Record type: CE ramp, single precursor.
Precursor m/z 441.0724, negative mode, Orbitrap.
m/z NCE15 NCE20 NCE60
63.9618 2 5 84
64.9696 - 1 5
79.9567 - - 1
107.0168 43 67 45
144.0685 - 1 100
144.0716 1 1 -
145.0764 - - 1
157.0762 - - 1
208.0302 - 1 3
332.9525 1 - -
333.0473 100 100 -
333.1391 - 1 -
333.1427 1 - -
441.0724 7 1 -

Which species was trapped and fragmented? [M-H]-
What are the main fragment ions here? 333.0473 C16H14ClN2O2S-; 107.0168 C3H7O2S-; 63.9618 O2S-
Q: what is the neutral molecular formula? C19H23ClN2O4S2
SMILES: c12ccc(NS(=O)(=O)Cc3ccccc3Cl)cc1CCCN2S(=O)(=O)CCC
